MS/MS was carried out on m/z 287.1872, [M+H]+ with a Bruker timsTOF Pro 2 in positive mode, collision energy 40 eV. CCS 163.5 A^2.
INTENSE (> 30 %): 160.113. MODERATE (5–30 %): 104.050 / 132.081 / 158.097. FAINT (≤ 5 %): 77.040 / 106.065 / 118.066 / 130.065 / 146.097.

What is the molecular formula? C16H22N4O
Structure, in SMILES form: n1nc(CN(C)C2CCCN(c3ccccc3)C2)oc1C
